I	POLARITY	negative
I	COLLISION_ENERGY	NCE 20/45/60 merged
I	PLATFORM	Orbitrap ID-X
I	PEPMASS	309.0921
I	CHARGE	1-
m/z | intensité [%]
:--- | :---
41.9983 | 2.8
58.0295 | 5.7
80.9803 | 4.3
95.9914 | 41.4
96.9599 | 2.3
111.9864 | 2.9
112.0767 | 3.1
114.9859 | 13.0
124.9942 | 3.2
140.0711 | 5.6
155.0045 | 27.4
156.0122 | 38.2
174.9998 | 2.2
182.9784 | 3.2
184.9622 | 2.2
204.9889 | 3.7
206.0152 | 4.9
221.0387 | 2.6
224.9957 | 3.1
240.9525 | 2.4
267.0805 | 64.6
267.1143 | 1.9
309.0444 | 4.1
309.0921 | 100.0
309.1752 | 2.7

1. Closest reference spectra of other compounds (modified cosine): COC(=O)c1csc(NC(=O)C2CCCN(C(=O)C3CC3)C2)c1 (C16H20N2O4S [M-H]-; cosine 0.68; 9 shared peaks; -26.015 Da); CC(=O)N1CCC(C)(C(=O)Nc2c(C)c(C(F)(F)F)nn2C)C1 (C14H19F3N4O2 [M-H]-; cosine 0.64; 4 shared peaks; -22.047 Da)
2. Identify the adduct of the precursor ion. [M-H]-
3. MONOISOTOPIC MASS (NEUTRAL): 310.0987
4. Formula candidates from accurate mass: C14H15F5O2 (+0.5 ppm), C14H18N2O4S (+2.1 ppm), C16H20Cl2N2 (-3.2 ppm), C13H23ClO4S (-3.8 ppm), C7H13ClF2N10 (+4.0 ppm); 30 CHNOPSFCl formulas within 5 ppm
5. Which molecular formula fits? C14H18N2O4S
6. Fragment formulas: 267.0805 C12H15N2O3S-, 156.0122 C6H6NO2S-, 95.9914 C4H2NS-
7. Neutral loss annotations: C2H2O (ketene) to 267.0805
8. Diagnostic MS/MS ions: 41.9983 = cyanate
9. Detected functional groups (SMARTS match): ester; amide; methoxy; pyrrolidine; thiophene
10. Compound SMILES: COC(=O)c1csc(NC(=O)C2(C)CCN(C(C)=O)C2)c1
